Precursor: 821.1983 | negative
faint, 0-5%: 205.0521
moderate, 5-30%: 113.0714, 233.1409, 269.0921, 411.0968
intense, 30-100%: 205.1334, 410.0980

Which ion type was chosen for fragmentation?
[2M-H]-
Neutral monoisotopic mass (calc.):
411.1035
What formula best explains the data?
C16H21N5O4S2
IHD?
9
Substructure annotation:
amide; sulfonamide; pyrrolidine; thiazole; alkyne
Connectivity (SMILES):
C#CCCC1(CCNC(=O)C2CCCN2S(=O)(=O)c2sc(=O)[nH]c2C)N=N1
Instrument:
Bruker timsTOF Pro 2
Collision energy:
stepped 20/40/60 eV
Collision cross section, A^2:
266.7
